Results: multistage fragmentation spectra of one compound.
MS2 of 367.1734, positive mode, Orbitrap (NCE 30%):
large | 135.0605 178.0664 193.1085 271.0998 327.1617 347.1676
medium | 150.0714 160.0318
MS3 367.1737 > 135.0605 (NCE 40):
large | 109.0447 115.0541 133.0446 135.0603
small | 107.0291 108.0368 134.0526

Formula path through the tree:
C18H22F3N4O+ -(C9H14F2N4O)-> C9H8F+
What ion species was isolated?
[M+H]+
What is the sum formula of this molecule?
C18H21F3N4O
Compound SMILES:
CC(C)Cn1ncc(NC(=O)N2CCc3cc(F)ccc3C2)c1C(F)F
